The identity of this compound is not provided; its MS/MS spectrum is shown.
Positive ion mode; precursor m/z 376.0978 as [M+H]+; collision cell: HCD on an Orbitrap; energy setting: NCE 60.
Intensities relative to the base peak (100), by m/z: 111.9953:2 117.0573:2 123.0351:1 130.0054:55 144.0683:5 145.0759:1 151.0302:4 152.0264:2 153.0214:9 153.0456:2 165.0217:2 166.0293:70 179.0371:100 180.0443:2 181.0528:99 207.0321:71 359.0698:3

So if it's [M+H]+, the molecule itself is 376.0978 - 1.0073 = 375.0905 Da.
Candidate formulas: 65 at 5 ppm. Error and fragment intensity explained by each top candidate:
C19H19Cl2N3O 0.0 ppm, 99%
C18H19ClN3O2P +0.5 ppm, 100%
C17H15ClFN5O2 +1.8 ppm, 100%
C16H15FN5O3P +2.3 ppm, 100%
Tie-break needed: C17H15ClFN5O2 = C18H19ClN3O2P on fragment coverage. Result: C17H15ClFN5O2 (+1.8 ppm, RDBE 12).
Assigned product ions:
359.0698 C17H13ClFN4O2+, loss of ammonia (H3N)
207.0321 C10H8ClN2O+, loss of C7H8FN3O
181.0528 C9H10ClN2+, loss of C8H6FN3O2
179.0371 C9H8ClN2+, loss of C8H8FN3O2
153.0214 C7H6ClN2+, loss of C10H10FN3O2
151.0302 C7H4FN2O+, loss of C10H12ClN3O
Interpreted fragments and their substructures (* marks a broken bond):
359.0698 *C(=O)Nc1cc(NC(=O)c2c(CC)nc3ccc(Cl)cn23)ccc1F
207.0321 *C(=O)c1c(CC)nc2ccc(Cl)cn12
181.0528 *c1c(CC)nc2ccc(Cl)cn12
179.0371 *c1c(CC)nc2ccc(Cl)cn12
The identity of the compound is CCc1nc2ccc(Cl)cn2c1C(=O)Nc1ccc(F)c(NC(N)=O)c1, formula C17H15ClFN5O2.
